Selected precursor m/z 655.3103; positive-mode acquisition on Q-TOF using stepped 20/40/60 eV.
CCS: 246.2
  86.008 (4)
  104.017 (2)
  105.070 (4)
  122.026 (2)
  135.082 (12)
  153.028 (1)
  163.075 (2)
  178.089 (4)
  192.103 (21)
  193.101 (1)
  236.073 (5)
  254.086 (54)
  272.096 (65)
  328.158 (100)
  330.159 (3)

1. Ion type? [2M+H]+
2. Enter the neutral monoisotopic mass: 327.1504
3. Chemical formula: C16H25NO4S
4. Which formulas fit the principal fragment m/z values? 328.158 C16H26NO4S+, 272.096 C12H18NO4S+, 254.086 C12H16NO3S+
5. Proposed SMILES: C(C)(C)(C)S(=O)(=O)CCNC(=O)COc1c(C)cccc1C
